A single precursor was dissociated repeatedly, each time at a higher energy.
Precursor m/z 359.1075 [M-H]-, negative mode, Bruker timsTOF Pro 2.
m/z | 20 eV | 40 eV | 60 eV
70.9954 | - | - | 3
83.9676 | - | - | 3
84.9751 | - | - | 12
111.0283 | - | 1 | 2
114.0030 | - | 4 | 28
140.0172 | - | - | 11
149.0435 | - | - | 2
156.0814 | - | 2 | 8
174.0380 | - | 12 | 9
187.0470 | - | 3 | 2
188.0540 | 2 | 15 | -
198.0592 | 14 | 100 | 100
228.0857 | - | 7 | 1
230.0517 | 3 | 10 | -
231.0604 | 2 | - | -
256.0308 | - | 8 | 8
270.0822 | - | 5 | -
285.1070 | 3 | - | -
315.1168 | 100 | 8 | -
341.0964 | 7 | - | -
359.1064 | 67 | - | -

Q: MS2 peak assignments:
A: 315.1168 C17H19N2O2S-, 174.0380 C10H8NS-, 114.0030 C4H4NOS-
Q: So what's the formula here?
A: C18H20N2O4S
Q: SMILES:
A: Cc1ccc(-c2nc(C(=O)N(CC(=O)O)C3CCOCC3)cs2)cc1
